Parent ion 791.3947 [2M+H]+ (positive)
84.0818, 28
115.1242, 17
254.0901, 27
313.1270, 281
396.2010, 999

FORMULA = C19H24F3N5O
FRAGMENTS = 396.2010 C19H25F3N5O+, 313.1270 C14H16F3N4O+
RDBE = 9
SMILES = Cc1nn(-c2ccc(C(F)(F)F)cn2)c(C)c1CC(=O)N(C)C1CCNCC1
INSTRUMENT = Bruker timsTOF Pro 2
COLLISION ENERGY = stepped 20/40/60 eV
CCS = 284.4
